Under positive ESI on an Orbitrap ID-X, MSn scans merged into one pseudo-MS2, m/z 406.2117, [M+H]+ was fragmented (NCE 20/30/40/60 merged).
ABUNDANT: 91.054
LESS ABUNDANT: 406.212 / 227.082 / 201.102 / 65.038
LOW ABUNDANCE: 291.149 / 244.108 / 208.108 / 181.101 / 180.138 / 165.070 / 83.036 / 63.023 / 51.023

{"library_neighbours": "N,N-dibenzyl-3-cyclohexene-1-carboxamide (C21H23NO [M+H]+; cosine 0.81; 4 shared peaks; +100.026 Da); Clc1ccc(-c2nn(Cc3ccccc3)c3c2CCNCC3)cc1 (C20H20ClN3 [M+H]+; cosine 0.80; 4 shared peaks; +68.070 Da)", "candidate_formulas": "C16H31N5O5S (-0.4 ppm), C24H27N3O3 (-2.0 ppm), C17H32N3O6P (+3.8 ppm); 39 CHNOPSFCl formulas within 5 ppm", "formula": "C24H27N3O3", "groups": "urea, benzene ring, pyridine", "smiles": "CC(C)(COCc1ccccc1)NC(=O)Nc1ccc(=O)n(Cc2ccccc2)c1"}
